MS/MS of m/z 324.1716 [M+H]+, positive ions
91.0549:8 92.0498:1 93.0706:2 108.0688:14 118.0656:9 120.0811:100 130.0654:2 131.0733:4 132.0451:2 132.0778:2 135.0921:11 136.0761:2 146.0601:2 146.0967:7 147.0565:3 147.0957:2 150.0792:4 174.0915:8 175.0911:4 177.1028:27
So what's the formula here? C19H21N3O2
Assign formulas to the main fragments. 177.1028 C10H13N2O+, 174.0915 C11H12NO+, 146.0967 C10H12N+, 135.0921 C8H11N2+, 120.0811 C8H10N+, 118.0656 C8H8N+, 108.0688 C6H8N2+, 91.0549 C7H7+
Substructure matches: amide, lactam, aniline nitrogen, benzene ring
Resolved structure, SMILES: c1ccc(NC2CCN(c3ccc(C)cc3)C2=O)cc1NC(C)=O
Instrument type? Bruker timsTOF Pro 2
Collision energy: 40 eV
Collision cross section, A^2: 179.7
